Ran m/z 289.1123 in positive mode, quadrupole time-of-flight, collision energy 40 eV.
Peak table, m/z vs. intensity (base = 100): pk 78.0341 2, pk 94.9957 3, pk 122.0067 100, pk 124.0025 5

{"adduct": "[M+H]+", "neutral_mass": "288.1045", "formula": "C14H16N4OS", "fragments": "122.0067 C6H4NS+", "rdbe": "9", "smiles": "N#Cc1csc(CNc2nnc(CC3CCCC3)o2)c1"}
